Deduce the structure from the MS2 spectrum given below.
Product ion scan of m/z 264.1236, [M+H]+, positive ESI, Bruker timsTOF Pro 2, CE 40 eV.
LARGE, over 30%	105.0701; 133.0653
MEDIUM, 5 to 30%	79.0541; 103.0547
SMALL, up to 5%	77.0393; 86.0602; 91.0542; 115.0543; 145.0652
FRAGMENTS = 145.0652 C10H9O+; 133.0653 C9H9O+; 105.0701 C8H9+; 103.0547 C8H7+; 86.0602 C4H8NO+; 79.0541 C6H7+; 77.0393 C6H5+
DIAGNOSTIC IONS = 77.0393 = phenyl
FORMULA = C14H17NO4
RDBE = 7
SMILES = CC(CNC(=O)C1CCOc2ccccc21)C(=O)O
